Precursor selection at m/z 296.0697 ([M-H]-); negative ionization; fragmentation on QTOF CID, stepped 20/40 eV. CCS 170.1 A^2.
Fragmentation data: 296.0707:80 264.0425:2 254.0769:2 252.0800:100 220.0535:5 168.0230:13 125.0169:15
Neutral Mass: 297.0768
Precursor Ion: C14H15ClNO4-
Fragments: 252.0800 C13H15ClNO2-, 220.0535 C12H11ClNO-, 168.0230 C8H7ClNO-, 125.0169 C7H6Cl-
Neutral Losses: CO2 (carbon dioxide) to 252.0800
Formula: C14H16ClNO4
Rdbe: 7
Groups: carboxylic acid; amide; methoxy; benzene ring; pyrrolidine; aryl chloride
Smiles: COC1(C(=O)O)CCN(C(=O)c2cccc(Cl)c2C)C1
Name: 1-(3-chloro-2-methylbenzoyl)-3-methoxypyrrolidine-3-carboxylic acid
